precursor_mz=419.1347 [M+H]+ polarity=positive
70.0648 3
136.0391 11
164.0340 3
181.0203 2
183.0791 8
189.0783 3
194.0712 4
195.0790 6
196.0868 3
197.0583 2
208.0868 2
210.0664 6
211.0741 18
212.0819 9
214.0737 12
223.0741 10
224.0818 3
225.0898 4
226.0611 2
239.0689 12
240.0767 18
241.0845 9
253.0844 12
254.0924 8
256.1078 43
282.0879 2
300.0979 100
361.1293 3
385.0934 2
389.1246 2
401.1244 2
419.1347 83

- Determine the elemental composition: C22H18N4O5
- Which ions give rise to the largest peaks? 256.1078 C14H14N3O2+, 254.0924 C14H12N3O2+, 240.0767 C13H10N3O2+, 212.0819 C12H10N3O+, 136.0391 C7H6NO2+
- Ring/double-bond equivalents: 16
- Candidate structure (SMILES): C(=O)(Nc1ccc2c(c1)OCO2)c1cc2nccc(-c3ccc(OC)c(OC)c3)n2n1
- Annotated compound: N-(2H-1,3-BENZODIOXOL-5-YL)-7-(3,4-DIMETHOXYPHENYL)PYRAZOLO[1,5-A]PYRIMIDINE-2-CARBOXAMIDE
- Instrument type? Orbitrap ID-X
- Which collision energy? merged NCE 20/30/45/60
